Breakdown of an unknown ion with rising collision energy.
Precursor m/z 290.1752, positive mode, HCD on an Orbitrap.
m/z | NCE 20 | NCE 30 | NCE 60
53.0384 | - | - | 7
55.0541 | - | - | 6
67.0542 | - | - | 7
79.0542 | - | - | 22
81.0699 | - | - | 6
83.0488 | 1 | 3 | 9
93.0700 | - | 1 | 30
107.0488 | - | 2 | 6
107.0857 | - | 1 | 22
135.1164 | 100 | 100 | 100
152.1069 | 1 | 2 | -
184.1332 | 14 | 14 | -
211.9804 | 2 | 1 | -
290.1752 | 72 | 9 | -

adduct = [M+H]+
formula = C17H23NO3
smiles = COCc1ccc(C(=O)NC23CC4CC(CC(C4)C2)C3)o1
